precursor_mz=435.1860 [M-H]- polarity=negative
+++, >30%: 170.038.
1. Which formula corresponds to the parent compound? C24H28N4O2S
2. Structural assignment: CC(C)c1ccc(C(=O)NC(Cc2ccccc2)c2nnc(N3CCSCC3)o2)cc1
3. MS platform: Orbitrap ID-X
4. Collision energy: NCE 20
